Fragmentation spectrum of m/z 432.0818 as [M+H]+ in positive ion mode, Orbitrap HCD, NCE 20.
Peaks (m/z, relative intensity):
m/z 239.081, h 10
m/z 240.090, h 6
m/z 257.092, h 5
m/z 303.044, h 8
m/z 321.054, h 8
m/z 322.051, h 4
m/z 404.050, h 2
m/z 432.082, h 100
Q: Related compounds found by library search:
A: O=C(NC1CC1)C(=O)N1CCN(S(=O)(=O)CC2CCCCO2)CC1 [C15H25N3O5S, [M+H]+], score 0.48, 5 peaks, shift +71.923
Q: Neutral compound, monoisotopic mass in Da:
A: 431.0751
Q: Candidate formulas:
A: C11H21ClF3N3O7S (+1.0 ppm), C20H15F2N3O4S (-1.4 ppm), C21H16F3N3S2 (+1.7 ppm), C17H15FN7O2PS (+3.6 ppm); 143 CHNOPSFCl formulas within 5 ppm
Q: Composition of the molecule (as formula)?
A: C20H15F2N3O4S
Q: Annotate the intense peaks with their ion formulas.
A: 303.044 C14H11N2O4S+, 240.090 C14H12N2O2+, 239.081 C14H11N2O2+
Q: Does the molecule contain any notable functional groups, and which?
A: lactam, aniline nitrogen, sulfonamide, benzene ring, pyridine, aryl fluoride
Q: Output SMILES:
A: CCN1C(=O)c2cc(S(=O)(=O)Nc3cc(F)ccc3F)ccc2Oc2cccnc21
